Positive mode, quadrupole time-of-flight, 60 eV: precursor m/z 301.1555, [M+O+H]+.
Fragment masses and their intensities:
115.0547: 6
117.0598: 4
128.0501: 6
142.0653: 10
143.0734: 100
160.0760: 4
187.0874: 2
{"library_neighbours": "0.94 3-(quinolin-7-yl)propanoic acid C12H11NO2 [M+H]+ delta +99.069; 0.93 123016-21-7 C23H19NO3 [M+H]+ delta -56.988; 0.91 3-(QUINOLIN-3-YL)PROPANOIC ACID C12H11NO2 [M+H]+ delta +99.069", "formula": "C17H20N2O2", "fragments": "143.0734 C10H9N+; 142.0653 C10H8N+", "groups": "amide; alcohol; benzene ring; pyridine", "smiles": "Cc1ccc2cc(C(=O)NC3CC(C)(O)C3)c(C)nc2c1"}
